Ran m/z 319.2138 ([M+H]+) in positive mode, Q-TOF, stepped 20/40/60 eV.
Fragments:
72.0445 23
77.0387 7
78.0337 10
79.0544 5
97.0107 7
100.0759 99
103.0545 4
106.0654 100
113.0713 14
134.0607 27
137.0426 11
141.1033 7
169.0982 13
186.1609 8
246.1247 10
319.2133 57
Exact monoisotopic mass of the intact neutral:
318.2056
Formula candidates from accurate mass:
C17H26N4O2 (+3.0 ppm), C12H27ClN8 (+5.7 ppm), C12H26F4N4O (+7.1 ppm), C10H23FN10O (+7.8 ppm); 14 CHNOPSFCl formulas within 10 ppm
Anyone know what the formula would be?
C17H26N4O2
Connectivity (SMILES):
c1ccc(C(C)C(=O)N2CCN(C(=O)N(CC)CC)CC2)cn1
